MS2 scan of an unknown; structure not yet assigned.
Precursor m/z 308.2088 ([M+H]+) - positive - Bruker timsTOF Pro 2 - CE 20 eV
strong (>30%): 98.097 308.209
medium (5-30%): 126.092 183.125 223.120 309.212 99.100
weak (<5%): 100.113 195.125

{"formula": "C15H25N5O2", "smiles": "C1(OC)CC(c2nc(C)n[nH]2)N(C(=O)CN(CC)C2CC2)C1"}
